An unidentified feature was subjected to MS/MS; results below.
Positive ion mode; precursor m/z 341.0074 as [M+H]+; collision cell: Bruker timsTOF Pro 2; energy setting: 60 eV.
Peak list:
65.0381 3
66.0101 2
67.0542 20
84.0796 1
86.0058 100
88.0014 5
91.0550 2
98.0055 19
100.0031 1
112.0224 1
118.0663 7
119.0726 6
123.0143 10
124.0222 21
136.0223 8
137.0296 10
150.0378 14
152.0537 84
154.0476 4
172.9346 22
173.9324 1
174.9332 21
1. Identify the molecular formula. C12H13BrN4OS
2. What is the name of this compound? 4-bromo-N-[1-(1,3-thiazol-2-yl)cyclopentyl]-1H-pyrazole-5-carboxamide
3. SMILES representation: O=C(NC1(c2nccs2)CCCC1)c1[nH]ncc1Br
